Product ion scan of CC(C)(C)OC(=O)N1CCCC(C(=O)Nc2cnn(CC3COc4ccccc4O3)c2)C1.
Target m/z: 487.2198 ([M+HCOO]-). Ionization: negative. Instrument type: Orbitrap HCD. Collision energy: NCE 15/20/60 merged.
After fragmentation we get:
# major [>30%]
109.0289 341.1609 441.2143
# moderate [5-30%]
44.9976 66.0343 93.0452 108.0206
# minor [<5%]
91.0295
